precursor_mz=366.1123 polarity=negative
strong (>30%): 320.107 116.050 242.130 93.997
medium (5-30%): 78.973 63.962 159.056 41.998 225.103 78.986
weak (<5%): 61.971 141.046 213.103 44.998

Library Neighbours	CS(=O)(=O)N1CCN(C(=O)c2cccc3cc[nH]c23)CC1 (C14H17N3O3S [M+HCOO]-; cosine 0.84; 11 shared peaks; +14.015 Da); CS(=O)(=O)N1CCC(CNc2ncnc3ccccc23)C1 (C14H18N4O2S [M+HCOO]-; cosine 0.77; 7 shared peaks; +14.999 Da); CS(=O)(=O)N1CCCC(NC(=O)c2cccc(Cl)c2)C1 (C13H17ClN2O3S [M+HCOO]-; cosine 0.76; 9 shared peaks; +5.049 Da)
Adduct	[M+HCOO]-
Formula	C15H19N3O3S
Neutral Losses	CH2O2 (formic acid from the adduct) to 320.107
Diagnostic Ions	41.998 = cyanate
Groups	amide; sulfonamide; benzene ring; indole; piperidine
Smiles	CS(=O)(=O)N1CCCC(NC(=O)c2cc3ccccc3[nH]2)C1
Instrument	Orbitrap ID-X, MSn scans merged into one pseudo-MS2
Collision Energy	merged NCE 15/20/40/60
